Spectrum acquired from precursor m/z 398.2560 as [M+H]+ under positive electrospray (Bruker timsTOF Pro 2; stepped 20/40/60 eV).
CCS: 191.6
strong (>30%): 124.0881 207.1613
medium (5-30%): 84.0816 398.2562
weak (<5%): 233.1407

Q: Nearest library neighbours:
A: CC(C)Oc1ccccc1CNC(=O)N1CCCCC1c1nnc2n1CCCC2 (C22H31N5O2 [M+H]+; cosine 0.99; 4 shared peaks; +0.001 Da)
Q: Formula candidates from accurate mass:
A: C22H31N5O2 (+2.4 ppm), C27H31N3 (-7.7 ppm), C16H36ClN5O4 (+7.9 ppm), C16H36FN5O3S (-9.0 ppm); 36 CHNOPSFCl formulas within 10 ppm
Q: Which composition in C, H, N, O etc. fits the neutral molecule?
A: C22H31N5O2
Q: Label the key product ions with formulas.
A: 233.1407 C12H17N4O+; 207.1613 C11H19N4+; 124.0881 C6H10N3+; 84.0816 C5H10N+
Q: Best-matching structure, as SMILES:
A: CCOc1ccccc1CCNC(=O)N1CCCCC1c1nnc2n1CCCC2
Q: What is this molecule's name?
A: N-[2-(2-ethoxyphenyl)ethyl]-2-{5H,6H,7H,8H-[1,2,4]triazolo[4,3-a]pyridin-3-yl}piperidine-1-carboxamide
